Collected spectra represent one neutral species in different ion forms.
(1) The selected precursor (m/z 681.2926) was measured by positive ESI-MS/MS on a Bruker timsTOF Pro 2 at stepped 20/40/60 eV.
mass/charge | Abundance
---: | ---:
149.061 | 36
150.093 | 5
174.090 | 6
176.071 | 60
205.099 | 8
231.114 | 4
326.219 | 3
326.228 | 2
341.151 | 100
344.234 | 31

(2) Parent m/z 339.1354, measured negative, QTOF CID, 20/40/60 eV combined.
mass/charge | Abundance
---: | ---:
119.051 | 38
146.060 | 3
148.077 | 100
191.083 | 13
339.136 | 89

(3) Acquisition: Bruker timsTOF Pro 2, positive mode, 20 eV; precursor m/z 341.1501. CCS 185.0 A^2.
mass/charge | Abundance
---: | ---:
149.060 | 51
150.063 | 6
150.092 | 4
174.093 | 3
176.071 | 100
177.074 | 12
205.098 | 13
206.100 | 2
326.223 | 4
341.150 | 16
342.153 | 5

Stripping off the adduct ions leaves 340.1427 from 681.2926 as [2M+H]+, 340.1427 from 339.1354 as [M-H]-, 340.1428 from 341.1501 as [M+H]+.
FORMULA	C19H20N2O4
FRAGMENTS	from the [M+H]+ precursor, 205.098 C11H13N2O2+, 176.071 C10H10NO2+, 174.093 C11H12NO+, 150.092 C9H12NO+, 149.060 C9H9O2+
SMILES	O=C(NCc1ccc2c(c1)OCCO2)N1CCc2ccc(O)cc2C1
NAME	N-[(2,3-dihydro-1,4-benzodioxin-6-yl)methyl]-7-hydroxy-1,2,3,4-tetrahydroisoquinoline-2-carboxamide
